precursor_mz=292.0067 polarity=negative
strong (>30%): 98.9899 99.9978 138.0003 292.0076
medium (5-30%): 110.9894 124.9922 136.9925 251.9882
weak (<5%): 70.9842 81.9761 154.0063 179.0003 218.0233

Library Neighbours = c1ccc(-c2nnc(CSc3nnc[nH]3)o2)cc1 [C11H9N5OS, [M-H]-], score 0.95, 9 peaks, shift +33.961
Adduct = [M-H]-
Candidate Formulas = C11H8ClN5OS (+0.6 ppm), C13H9Cl2N3O (+5.8 ppm), C8H14ClF2NO2S2 (+5.9 ppm), C6H10F3N3O3S2 (+8.2 ppm); 53 CHNOPSFCl formulas within 10 ppm
Formula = C11H8ClN5OS
Fragments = 99.9978 C2H2N3S-
Rdbe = 10
Groups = thioether; benzene ring; aryl chloride
Smiles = Clc1ccc(-c2nnc(CSc3nnc[nH]3)o2)cc1
Instrument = Bruker timsTOF Pro 2
Collision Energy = 20 eV
Ccs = 161.3
